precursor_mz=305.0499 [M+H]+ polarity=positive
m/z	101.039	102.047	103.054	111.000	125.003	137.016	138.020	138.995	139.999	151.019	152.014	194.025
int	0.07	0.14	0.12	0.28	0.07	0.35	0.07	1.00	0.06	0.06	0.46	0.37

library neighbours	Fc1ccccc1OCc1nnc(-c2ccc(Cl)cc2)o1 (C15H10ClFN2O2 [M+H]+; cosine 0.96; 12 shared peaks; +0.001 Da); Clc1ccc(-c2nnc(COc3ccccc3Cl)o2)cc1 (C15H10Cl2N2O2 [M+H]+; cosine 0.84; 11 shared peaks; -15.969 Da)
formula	C15H10ClFN2O2
fragments	111.000 C6H4Cl+
smiles	Fc1ccccc1OCc1nnc(-c2cccc(Cl)c2)o1
instrument	Bruker timsTOF Pro 2
collision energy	40 eV
ccs	169.7
